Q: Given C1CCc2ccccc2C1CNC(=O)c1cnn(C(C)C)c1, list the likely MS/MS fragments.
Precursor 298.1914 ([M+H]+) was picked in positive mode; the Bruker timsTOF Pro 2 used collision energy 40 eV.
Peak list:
145.1015 (100, C11H13+), 95.0241 (77, C4H3N2O+), 117.0703 (59, C9H9+), 137.0713 (27, C7H9N2O+), 91.0546 (26, C7H7+), 130.0781 (20, C10H10+), 105.0702 (19, C8H9+), 143.0858 (13, C11H11+)
CCS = 174.0
